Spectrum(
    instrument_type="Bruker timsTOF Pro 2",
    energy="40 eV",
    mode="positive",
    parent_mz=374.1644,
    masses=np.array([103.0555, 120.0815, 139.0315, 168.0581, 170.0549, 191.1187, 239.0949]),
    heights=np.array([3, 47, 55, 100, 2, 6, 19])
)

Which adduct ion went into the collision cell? [M+H]+. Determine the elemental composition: C20H24ClN3O2. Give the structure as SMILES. Cc1ccc(NC(=O)CN(C)CC(=O)NCCc2ccc(Cl)cc2)cc1.
